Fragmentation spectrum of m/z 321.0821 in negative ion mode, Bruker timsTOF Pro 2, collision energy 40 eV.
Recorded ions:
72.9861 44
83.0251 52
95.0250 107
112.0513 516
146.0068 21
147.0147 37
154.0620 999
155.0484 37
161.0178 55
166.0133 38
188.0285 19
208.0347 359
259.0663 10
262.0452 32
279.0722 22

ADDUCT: [M-H]-
FORMULA: C14H15FN4O2S
GROUPS: amide; benzene ring; aryl fluoride
SMILES: c1ccc(Cc2nnc(NC(=O)CCNC(C)=O)s2)c(F)c1
NAME: 3-acetamido-N-{5-[(2-fluorophenyl)methyl]-1,3,4-thiadiazol-2-yl}propanamide
